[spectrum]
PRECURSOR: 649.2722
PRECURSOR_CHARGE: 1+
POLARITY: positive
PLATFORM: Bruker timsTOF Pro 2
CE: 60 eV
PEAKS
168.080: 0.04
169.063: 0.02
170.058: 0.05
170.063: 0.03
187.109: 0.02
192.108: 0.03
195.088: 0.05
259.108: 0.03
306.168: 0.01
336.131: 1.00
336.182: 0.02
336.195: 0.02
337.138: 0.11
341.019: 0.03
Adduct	[2M+Na]+
Formula	C17H19N3O3
Smiles	COC1CC(C(N)=O)N(C(=O)c2cccc3ccc(C)nc23)C1
